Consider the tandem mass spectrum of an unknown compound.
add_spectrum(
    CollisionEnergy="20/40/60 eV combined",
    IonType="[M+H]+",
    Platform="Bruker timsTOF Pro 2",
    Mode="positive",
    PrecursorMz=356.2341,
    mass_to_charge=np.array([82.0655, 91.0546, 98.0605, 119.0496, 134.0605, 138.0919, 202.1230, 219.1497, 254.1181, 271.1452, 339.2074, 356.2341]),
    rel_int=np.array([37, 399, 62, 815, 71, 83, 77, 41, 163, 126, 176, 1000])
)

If [M+H]+ is correct, the neutral compound is 356.2341 - 1.0073 = 355.2268 Da.
Formula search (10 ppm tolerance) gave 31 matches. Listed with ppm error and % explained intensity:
C18H30FN3O3 -0.8 ppm, 82%
C21H29N3O2 +2.4 ppm, 100%
C16H30ClN7 +4.8 ppm, 87%
C14H26FN9O +6.7 ppm, 86%
Fragment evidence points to C21H29N3O2; deviation +2.4 ppm, 9 rings plus double bonds.
Interpreting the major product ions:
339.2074 C21H27N2O2+, loss of ammonia (H3N)
271.1452 C16H19N2O2+, loss of piperidine (C5H11N)
254.1181 C16H16NO2+, loss of C5H14N2
202.1230 C13H16NO+, loss of C8H14N2O
138.0919 C8H12NO+, loss of C13H18N2O
134.0605 C8H8NO+, loss of C13H22N2O
119.0496 C8H7O+, loss of C13H23N3O
98.0605 C5H8NO+, loss of C16H22N2O
91.0546 C7H7+, loss of C14H23N3O2; benzyl/tropylium
Bond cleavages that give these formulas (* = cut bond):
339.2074 *C(=O)CCC(NCc1cccc(C(=O)N2CCCCC2)c1)C1(*)CCC1
271.1452 *C(=O)c1cccc(CNC2CCC(=O)NC23CCC3)c1
202.1230 *Cc1cccc(C(=O)N2CCCCC2)c1
138.0919 *C1CCC(=O)NC12CCC2
Record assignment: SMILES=C1CCC12NC(=O)CCC2NCc1cccc(C(=O)N2CCCCC2)c1; formula=C21H29N3O2
